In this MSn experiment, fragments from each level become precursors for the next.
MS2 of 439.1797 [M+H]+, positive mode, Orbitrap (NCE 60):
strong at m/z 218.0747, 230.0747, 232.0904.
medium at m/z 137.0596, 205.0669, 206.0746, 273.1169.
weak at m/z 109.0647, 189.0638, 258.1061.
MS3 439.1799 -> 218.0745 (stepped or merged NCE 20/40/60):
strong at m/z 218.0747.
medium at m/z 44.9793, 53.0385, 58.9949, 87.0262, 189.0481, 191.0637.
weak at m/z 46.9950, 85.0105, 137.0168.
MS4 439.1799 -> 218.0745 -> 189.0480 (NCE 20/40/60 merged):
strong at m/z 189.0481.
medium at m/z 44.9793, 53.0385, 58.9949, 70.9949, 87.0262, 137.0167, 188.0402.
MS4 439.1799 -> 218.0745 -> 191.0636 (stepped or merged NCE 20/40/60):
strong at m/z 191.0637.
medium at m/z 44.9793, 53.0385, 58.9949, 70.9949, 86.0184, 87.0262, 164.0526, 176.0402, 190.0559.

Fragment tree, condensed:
C23H27N4O3S+ -(C12H15NO3)-> C11H12N3S+ -(CH3N)-> C10H9N2S+
C23H27N4O3S+ -(C12H15NO3)-> C11H12N3S+ -(CHN)-> C10H11N2S+
MolecularFormula:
C23H26N4O3S
Write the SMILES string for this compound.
COc1ccc(OCC(=O)N2CCN(c3ccc(-c4nc(C)c(C)s4)cn3)CC2)cc1
Can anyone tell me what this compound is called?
1-{4-[5-(4,5-DIMETHYL-1,3-THIAZOL-2-YL)PYRIDIN-2-YL]PIPERAZIN-1-YL}-2-(4-METHOXYPHENOXY)ETHAN-1-ONE
